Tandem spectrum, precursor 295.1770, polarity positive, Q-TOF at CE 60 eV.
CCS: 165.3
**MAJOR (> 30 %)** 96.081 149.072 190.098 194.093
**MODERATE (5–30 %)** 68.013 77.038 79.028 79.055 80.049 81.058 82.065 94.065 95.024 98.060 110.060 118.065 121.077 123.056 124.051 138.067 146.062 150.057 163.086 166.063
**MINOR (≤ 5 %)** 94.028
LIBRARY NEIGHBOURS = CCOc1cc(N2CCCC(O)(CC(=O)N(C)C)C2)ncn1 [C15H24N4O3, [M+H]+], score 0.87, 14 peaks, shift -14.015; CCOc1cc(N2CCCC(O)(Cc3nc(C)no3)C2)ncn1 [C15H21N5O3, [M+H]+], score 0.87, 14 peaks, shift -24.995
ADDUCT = [M+H]+
NEUTRAL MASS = 294.1692
CANDIDATE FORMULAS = C14H22N4O3 (+1.8 ppm), C12H27N2O4P (-3.8 ppm), C13H26O7 (+6.4 ppm), C11H26N4O3S (-9.6 ppm); 13 CHNOPSFCl formulas within 10 ppm
FORMULA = C14H22N4O3
GROUPS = amide; alcohol; piperidine; pyrimidine
SMILES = c1c(OCC)ncnc1N1CCCC(O)(CC(=O)NC)C1
NAME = 2-[1-(6-ethoxypyrimidin-4-yl)-3-hydroxypiperidin-3-yl]-N-methylacetamide
